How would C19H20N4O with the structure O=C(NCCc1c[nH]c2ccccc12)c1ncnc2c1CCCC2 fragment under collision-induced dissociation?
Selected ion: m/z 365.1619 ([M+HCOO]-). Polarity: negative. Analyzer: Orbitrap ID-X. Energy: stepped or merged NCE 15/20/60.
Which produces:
Big peaks (over 30%) | 44.998, 319.156 [C19H19N4O-]
Mid-size peaks (5 to 30%) | 41.998 [CNO-]
